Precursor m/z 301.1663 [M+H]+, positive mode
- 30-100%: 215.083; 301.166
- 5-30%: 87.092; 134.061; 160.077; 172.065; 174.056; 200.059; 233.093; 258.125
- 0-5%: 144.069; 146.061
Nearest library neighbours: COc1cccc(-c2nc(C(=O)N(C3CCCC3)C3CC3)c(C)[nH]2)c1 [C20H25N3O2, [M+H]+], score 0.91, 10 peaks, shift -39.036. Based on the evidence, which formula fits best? C16H20N4O2. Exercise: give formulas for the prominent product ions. 258.125 C14H16N3O2+, 215.083 C12H11N2O2+, 200.059 C11H8N2O2+, 172.065 C10H8N2O+, 144.069 C9H8N2+, 87.092 C4H11N2+. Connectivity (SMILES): C1CN(C(=O)c2nc(-c3cccc(OC)c3)[nH]c2C)CCN1. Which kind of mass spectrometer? Bruker timsTOF Pro 2. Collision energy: stepped 20/40/60 eV. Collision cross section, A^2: 177.5.
